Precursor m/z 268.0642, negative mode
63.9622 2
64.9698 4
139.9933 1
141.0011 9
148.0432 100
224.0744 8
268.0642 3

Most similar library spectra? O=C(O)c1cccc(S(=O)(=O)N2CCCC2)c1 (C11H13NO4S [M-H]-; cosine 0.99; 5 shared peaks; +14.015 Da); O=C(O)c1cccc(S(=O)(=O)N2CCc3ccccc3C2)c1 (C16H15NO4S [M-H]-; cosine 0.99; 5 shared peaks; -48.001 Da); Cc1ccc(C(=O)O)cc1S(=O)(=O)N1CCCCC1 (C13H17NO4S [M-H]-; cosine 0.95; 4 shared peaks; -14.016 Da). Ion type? [M-H]-. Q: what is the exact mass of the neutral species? 269.0722. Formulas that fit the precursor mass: C7H16ClN5O2S (+0.6 ppm), C10H17F2NOS2 (-1.8 ppm), C15H12ClN3 (-1.9 ppm), C12H15NO4S (-2.6 ppm); 9 CHNOPSFCl formulas within 5 ppm. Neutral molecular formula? C12H15NO4S. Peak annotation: 224.0744 C11H14NO2S-, 148.0432 C5H10NO2S-, 141.0011 C6H5O2S-, 64.9698 HO2S-. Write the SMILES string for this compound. c1(C(=O)O)cccc(S(=O)(=O)N2CCCCC2)c1. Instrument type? Orbitrap ID-X. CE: NCE 30%.
